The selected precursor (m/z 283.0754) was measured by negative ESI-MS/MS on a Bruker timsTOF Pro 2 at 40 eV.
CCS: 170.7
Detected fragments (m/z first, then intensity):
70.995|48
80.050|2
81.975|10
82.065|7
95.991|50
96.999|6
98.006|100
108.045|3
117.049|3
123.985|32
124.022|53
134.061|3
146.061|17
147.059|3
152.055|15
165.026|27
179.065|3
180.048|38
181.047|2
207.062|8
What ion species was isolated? [M-H]-. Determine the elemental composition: C12H16N2O4S. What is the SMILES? COCC1(C(=O)O)CCCN1C(=O)c1scnc1C.
